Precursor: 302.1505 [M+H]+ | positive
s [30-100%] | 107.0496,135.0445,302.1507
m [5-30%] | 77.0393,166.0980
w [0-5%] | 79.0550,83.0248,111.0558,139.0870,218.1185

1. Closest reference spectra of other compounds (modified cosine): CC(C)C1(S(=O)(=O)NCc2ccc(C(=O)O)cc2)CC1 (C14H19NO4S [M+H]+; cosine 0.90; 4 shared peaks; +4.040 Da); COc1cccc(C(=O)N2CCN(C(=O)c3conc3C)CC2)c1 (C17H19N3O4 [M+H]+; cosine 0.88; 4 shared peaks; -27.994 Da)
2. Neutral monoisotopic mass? 301.1426
3. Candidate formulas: C13H20FN3O4 (-1.9 ppm), C16H19N3O3 (+1.9 ppm), C13H23N3O3S (-9.3 ppm); 30 CHNOPSFCl formulas within 10 ppm
4. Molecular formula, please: C16H19N3O3
5. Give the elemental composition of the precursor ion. C16H20N3O3+
6. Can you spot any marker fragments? 77.0393 = phenyl
7. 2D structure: Cc1noc(C2CCCN(Cc3ccc(C(=O)O)cc3)C2)n1
8. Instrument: Bruker timsTOF Pro 2
9. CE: 20/40/60 eV combined
10. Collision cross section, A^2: 179.3
